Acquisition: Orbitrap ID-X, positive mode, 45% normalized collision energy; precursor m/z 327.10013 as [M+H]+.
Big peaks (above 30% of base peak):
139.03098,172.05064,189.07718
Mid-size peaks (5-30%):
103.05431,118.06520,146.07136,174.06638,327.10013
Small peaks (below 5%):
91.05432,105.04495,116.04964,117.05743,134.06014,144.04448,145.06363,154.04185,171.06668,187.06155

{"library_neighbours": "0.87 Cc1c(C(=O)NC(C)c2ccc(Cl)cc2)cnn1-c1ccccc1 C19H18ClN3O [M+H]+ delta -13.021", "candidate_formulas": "C15H11FN6O2 (+0.3 ppm), C17H15ClN4O (-1.8 ppm), C9H17Cl2FN8 (-2.7 ppm), C18H10N6O (+3.8 ppm), C13H16FN4O3P (-4.8 ppm); 37 CHNOPSFCl formulas within 5 ppm", "formula": "C17H15ClN4O", "precursor_ion": "C17H16ClN4O+", "diagnostic_ions": "91.05432 = benzyl/tropylium", "rdbe": "12", "smiles": "CC(NC(=O)c1cn[nH]c1-c1cccnc1)c1ccc(Cl)cc1"}
